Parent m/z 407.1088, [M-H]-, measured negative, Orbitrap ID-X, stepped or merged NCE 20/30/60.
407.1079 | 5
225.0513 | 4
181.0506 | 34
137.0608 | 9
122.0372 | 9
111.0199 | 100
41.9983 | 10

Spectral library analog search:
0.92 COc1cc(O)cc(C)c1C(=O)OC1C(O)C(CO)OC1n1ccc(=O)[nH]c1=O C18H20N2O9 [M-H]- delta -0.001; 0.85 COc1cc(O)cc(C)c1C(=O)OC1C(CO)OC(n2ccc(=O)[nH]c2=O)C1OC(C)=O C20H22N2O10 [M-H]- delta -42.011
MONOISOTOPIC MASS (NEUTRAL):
408.1169
Formula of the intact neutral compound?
C18H20N2O9
Write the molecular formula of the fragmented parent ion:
C18H19N2O9-
Structural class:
Pyrimidine nucleosides
To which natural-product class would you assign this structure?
Carbohydrates / Nucleosides
Structure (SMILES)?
COc1cc(O)cc(C)c1C(=O)OC1C(CO)OC(n2ccc(=O)[nH]c2=O)C1O
Substance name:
Kipukasin I
Which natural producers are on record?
Aspergillus versicolor
